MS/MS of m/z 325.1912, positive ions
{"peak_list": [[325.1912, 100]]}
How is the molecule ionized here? [M+H]+. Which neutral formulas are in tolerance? C11H26FN6O2P (+0.1 ppm), C20H24N2O2 (+0.4 ppm), C17H28ClF3 (+2.3 ppm), C14H30Cl2N4 (-2.6 ppm), C17H25FN2O3 (-3.1 ppm); 13 CHNOPSFCl formulas within 5 ppm. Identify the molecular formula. C20H24N2O2. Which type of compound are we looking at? Alkaloids and derivatives / Cinchona alkaloids. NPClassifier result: Alkaloids / Tryptophan alkaloids. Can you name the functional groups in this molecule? alcohol, methoxy, tertiary amine, benzene ring, pyridine, piperidine. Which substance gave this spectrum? 6'-Methoxycinchonan-9-ol. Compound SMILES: C=CC1CN2CCC1CC2C(O)c1ccnc2ccc(OC)cc12. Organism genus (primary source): Cinchona. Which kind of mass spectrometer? Orbitrap ID-X. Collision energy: 20% (normalized).
